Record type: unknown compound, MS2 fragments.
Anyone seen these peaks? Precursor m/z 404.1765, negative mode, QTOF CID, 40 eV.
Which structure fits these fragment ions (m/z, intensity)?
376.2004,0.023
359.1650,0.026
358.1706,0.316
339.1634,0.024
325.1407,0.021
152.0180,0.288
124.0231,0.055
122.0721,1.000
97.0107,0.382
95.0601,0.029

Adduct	[M+HCOO]-
Neutral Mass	359.1780
Precursor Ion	C19H26N5O3S-
Neutral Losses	CH2O2 (formic acid from the adduct) to 358.1706
Formula	C18H25N5OS
Groups	urea; piperidine; thiophene
Smiles	Cc1csc(CNC(=O)N2CCCCC2c2nnc3n2CCCC3)c1
